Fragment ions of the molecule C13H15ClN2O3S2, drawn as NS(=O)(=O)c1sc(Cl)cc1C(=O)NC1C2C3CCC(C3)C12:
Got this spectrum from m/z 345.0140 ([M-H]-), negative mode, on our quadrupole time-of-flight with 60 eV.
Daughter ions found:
high (30-100%):
77.966 [NO2S-],80.981 [C4HS-],159.954 [C4H2NO2S2-]
low (0-5%):
94.984
Collision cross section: 177.4
